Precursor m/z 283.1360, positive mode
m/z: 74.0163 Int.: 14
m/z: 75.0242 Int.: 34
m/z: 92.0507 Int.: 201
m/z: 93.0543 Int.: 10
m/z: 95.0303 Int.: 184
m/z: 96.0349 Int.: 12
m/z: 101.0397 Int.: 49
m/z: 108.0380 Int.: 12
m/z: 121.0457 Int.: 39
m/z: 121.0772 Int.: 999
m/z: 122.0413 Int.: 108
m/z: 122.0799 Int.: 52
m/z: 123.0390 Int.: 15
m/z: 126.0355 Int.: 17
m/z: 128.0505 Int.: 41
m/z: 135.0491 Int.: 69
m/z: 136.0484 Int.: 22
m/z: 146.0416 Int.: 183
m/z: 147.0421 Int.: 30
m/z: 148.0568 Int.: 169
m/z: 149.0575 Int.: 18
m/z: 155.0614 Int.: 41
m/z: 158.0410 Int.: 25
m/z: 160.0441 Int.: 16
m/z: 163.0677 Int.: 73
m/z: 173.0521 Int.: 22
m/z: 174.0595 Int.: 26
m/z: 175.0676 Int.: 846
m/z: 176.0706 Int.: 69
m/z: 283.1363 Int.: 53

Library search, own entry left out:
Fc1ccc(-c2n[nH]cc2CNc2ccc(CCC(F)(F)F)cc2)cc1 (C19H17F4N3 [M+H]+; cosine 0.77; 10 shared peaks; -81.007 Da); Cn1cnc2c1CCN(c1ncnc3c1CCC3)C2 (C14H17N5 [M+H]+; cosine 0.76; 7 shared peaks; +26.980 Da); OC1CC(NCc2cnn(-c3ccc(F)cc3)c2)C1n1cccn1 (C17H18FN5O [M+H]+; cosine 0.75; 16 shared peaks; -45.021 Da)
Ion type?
[M+H]+
Formula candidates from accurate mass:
C16H15FN4 (+2.3 ppm), C15H19FO4 (+7.0 ppm), C11H18N6OS (+8.7 ppm), C13H19FN4S (-9.6 ppm); 21 CHNOPSFCl formulas within 10 ppm
Which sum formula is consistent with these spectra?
C16H15FN4
Note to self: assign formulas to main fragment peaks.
175.0676 C10H8FN2+, 163.0677 C9H8FN2+, 155.0614 C10H7N2+, 146.0416 C9H5FN+, 128.0505 C9H6N+, 121.0772 C7H9N2+, 95.0303 C6H4F+, 92.0507 C6H6N+
Any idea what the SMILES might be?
Cc1cccnc1NCc1cnn(-c2ccc(F)cc2)c1
Compound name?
N-{[1-(4-fluorophenyl)-1H-pyrazol-4-yl]methyl}-3-methylpyridin-2-amine
MS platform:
Bruker timsTOF Pro 2
Collision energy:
stepped 20/40/60 eV
CCS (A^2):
169.2
